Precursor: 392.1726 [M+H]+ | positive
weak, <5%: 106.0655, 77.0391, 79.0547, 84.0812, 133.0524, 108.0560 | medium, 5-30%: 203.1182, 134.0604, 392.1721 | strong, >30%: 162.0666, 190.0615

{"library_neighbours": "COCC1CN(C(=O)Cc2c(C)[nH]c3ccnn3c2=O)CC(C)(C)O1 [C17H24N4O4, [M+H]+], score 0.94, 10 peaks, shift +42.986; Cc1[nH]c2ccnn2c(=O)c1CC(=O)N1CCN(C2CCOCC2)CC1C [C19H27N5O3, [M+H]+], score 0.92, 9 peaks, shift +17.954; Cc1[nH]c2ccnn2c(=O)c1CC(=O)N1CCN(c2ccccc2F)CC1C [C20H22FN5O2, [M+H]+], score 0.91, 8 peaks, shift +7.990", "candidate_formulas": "C10H26FN7O6S (+1.0 ppm), C18H28ClF2N3S (-1.9 ppm), C21H21N5O3 (+2.3 ppm), C21H21F4N3 (-4.7 ppm), C18H31Cl2N3S (+9.6 ppm); 99 CHNOPSFCl formulas within 10 ppm", "formula": "C21H21N5O3", "groups": "amide, nitrile, benzene ring, piperidine, pyrazole, pyrimidine", "smiles": "Cc1[nH]c2ccnn2c(=O)c1CC(=O)N1CCC(Oc2cccc(C#N)c2)CC1", "instrument": "Bruker timsTOF Pro 2", "collision_energy": "20/40/60 eV combined", "ccs": "188.2"}
